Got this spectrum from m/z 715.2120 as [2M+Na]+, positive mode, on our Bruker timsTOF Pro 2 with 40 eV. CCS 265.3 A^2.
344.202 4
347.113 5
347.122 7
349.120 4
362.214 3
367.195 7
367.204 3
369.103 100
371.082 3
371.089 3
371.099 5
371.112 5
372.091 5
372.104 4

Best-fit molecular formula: C15H23ClN2O3S. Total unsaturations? 5.
